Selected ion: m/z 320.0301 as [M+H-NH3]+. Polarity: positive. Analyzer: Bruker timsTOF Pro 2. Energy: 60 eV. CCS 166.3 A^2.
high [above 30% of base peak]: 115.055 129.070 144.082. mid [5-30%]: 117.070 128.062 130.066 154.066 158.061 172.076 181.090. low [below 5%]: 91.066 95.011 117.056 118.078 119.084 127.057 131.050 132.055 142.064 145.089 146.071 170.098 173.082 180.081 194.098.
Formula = C15H17BrN2O2
Smiles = Cc1cc2c(cc1Br)CN(C(=O)C1CC1C(N)=O)CC2
